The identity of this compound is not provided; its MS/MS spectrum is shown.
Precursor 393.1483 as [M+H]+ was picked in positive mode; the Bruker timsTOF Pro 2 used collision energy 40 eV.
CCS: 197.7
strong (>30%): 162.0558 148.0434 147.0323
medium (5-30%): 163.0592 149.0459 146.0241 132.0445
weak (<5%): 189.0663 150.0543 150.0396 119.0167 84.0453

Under [M+H]+, neutral M equals 393.1483 - 1.0073 = 392.1410 Da.
10 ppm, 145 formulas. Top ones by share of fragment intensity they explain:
C17H18F2N6O3 +0.5 ppm, 100%
C12H24N8O3S2 -0.7 ppm, 100%
C19H24N2O5S +1.1 ppm, 100%
C19H24N2O5S and C17H18F2N6O3 tie on the fragments. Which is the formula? C19H24N2O5S (+1.1 ppm, RDBE 9).
Top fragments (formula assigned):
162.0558 C9H8NO2+, loss of C10H17NO3S
148.0434 C5H10NO2S+, loss of C14H15NO3
147.0323 C8H5NO2+, loss of C11H20NO3S
146.0241 C8H4NO2+, loss of C11H21NO3S
132.0445 C8H6NO+, loss of C11H19NO4S
119.0167 C4H7O2S+, loss of C15H18N2O3
Bond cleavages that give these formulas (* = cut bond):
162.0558 *COc1ccc(C#N)cc1OC
147.0323 *Oc1ccc(C#N)cc1OC
146.0241 *Oc1ccc(C#N)cc1OC
132.0445 *c1ccc(C#N)cc1OC
Everything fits COc1cc(C#N)ccc1OCC(=O)N(C1CCCC1)C1CCS(=O)(=O)C1, a C19H24N2O5S molecule.
Heads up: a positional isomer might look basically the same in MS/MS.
